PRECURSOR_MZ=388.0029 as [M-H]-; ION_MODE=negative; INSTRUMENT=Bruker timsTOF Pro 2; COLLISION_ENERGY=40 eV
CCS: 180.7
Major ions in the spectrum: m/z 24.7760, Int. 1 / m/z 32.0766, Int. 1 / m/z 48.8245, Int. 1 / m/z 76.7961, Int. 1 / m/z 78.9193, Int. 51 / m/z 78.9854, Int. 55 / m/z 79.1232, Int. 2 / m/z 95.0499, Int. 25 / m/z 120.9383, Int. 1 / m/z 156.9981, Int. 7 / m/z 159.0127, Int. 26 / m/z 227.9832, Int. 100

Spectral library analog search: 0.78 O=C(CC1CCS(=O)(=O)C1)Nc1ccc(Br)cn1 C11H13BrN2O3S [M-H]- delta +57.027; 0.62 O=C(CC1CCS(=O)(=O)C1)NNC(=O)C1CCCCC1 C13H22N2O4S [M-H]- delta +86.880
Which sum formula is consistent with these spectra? C15H17BrFNO3S
Molecular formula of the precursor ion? C15H16BrFNO3S-
Which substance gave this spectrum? 3-[2-(7-bromo-5-fluoro-1,2,3,4-tetrahydroquinolin-1-yl)-2-oxoethyl]-1lambda6-thiolane-1,1-dione
Write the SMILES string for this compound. O=C(CC1CCS(=O)(=O)C1)N1CCCc2c(F)cc(Br)cc21
